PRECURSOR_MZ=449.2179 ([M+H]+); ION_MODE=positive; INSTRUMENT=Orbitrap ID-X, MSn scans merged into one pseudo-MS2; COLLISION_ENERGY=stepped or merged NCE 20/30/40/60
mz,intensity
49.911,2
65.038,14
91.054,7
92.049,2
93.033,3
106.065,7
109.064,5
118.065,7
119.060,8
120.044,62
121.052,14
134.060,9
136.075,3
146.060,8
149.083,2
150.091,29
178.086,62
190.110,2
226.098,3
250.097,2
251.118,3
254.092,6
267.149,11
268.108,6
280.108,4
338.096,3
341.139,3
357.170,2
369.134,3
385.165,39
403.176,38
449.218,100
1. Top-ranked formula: C25H28N4O4
2. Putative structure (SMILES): CCOC(=O)c1nn(-c2ccc(C)cc2)c(=O)cc1N1CCN(c2ccccc2OC)CC1
